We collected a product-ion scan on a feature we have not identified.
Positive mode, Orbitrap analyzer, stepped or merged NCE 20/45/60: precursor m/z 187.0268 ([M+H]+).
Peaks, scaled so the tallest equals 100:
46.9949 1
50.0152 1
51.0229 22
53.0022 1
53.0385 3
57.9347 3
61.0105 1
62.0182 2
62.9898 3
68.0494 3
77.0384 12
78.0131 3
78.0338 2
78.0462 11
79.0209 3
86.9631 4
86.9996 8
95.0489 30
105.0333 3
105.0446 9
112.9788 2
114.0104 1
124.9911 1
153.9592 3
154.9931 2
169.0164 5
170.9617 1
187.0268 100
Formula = C7H7ClN2O2
Smiles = O=C(O)c1n[nH]c(C2CC2)c1Cl
